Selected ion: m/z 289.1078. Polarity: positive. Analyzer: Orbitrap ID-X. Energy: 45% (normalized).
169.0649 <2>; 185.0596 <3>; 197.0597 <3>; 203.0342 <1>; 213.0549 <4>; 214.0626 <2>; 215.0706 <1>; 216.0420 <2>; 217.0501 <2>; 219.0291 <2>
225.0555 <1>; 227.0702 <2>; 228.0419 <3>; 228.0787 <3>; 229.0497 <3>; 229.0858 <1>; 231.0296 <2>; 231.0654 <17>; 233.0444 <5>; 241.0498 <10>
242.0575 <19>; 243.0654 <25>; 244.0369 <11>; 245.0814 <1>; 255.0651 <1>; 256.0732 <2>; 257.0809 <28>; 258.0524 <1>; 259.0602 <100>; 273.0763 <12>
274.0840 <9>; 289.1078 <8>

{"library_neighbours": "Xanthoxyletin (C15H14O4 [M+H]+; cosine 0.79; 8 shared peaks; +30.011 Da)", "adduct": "[M+H]+", "formula": "C16H16O5", "precursor_ion": "C16H17O5+", "fragments": "259.0602 C14H11O5+; 257.0809 C15H13O4+; 243.0654 C14H11O4+; 242.0575 C14H10O4+; 231.0654 C13H11O4+", "class": "Phenylpropanoids and polyketides > Coumarins and derivatives > Pyranocoumarins", "np_class": "Shikimates and Phenylpropanoids > Coumarins > Pyranocoumarins", "groups": "methoxy; benzene ring", "name": "Racemosin", "smiles": "COc1c2c(c(OC)c3oc(=O)ccc13)OC(C)(C)C=C2", "main_family": "Rutaceae"}
